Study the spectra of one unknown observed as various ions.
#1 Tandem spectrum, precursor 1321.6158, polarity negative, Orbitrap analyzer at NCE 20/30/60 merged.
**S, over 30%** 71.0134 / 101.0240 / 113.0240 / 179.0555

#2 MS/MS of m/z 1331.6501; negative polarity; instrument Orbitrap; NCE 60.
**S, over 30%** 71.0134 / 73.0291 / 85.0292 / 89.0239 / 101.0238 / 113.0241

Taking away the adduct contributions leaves 1286.6464 from 1321.6158 as [M+Cl]-, 1286.6519 from 1331.6501 as [M+HCOO]-.
Write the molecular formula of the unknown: C60H102O29. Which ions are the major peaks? from the [M+HCOO]- precursor, 113.0241 C5H5O3-; 101.0238 C4H5O3-; 89.0239 C3H5O3-; 85.0292 C4H5O2-; 71.0134 C3H3O2-. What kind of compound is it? Steroidal glycosides. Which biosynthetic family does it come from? Terpenoids > Triterpenoids. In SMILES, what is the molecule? CC(CCC(OC1OC(COC2OC(CO)C(O)C(O)C2O)C(O)C(O)C1OC1OC(CO)C(O)C(O)C1O)C(C)(C)O)C1CCC2(C)C3CC=C4C(CCC(OC5OC(COC6OC(CO)C(O)C(O)C6O)C(O)C(O)C5O)C4(C)C)C3(C)C(O)CC12C. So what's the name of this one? Mogroside V. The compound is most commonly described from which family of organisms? Cucurbitaceae.
